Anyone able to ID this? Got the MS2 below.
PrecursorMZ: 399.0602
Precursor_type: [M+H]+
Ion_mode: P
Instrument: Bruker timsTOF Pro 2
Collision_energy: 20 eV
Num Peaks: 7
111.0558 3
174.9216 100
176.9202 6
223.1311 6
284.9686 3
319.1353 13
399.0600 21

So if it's [M+H]+, the molecule itself is 399.0602 - 1.0073 = 398.0529 Da.
Allowing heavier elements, C14H19BrN6OS fits at +1.2 ppm (RDBE 8).
Interpretation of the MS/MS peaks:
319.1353 C14H19N6OS+, loss of hydrogen bromide (BrH)
284.9686 C10H10BrN2OS+, loss of C4H10N4
223.1311 C9H15N6O+, loss of C5H5BrS
174.9216 C5H4BrS+, loss of C9H16N6O
The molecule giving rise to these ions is NCCn1cc(C(=O)N2CCN(Cc3ccc(Br)s3)CC2)nn1 (C14H19BrN6OS).
